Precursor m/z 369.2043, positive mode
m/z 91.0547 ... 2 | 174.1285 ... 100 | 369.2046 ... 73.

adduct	[M+H]+
formula	C19H24N6O2
diagnostic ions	91.0547 = benzyl/tropylium
groups	amide, tertiary amine, benzene ring, piperidine
smiles	NC(=O)c1cn(C2CN(C(=O)C3CCCCN3Cc3ccccc3)C2)nn1
name	1-[1-(1-benzylpiperidine-2-carbonyl)azetidin-3-yl]-1H-1,2,3-triazole-4-carboxamide
instrument	Bruker timsTOF Pro 2
collision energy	20 eV
ccs	192.4
